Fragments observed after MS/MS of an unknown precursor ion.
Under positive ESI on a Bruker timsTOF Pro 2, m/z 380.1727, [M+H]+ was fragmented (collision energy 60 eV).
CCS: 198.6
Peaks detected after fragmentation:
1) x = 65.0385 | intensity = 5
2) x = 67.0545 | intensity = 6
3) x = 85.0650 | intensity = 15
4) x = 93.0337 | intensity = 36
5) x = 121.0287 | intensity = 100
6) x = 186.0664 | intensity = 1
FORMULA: C20H21N5O3
SMILES: c1cnn(-c2ccc(C)nn2)c1NC(=O)c1ccc(OCC2CCCO2)cc1
